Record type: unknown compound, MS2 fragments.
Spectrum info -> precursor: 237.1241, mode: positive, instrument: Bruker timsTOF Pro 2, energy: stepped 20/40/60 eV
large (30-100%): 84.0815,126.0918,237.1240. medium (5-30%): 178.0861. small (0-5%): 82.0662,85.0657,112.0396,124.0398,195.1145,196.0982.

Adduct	[M+H-H2O]+
Formula	C12H18N2O4
Smiles	C1C(C(=O)O)C1C(=O)N1CCCC(NC(C)=O)C1
